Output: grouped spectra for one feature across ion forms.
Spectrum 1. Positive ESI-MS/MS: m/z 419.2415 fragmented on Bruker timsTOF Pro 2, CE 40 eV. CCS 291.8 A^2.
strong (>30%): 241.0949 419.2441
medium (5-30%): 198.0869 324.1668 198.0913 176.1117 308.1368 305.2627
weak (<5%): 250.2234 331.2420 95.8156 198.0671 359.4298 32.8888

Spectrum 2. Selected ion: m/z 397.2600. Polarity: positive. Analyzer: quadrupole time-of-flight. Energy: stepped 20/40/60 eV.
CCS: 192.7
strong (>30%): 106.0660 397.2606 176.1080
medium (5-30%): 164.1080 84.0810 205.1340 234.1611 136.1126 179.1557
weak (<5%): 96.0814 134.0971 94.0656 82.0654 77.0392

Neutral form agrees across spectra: 396.2523 from 419.2415 as [M+Na]+; 396.2527 from 397.2600 as [M+H]+.
formula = C23H32N4O2
fragments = from the [M+H]+ precursor, 205.1340 C12H17N2O+, 176.1080 C11H14NO+, 164.1080 C10H14NO+, 106.0660 C7H8N+, 84.0810 C5H10N+
smiles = C1CC(n2c(C)ccc2C)CCN1C(=O)NCc1ccc(NC(=O)C(C)C)cc1
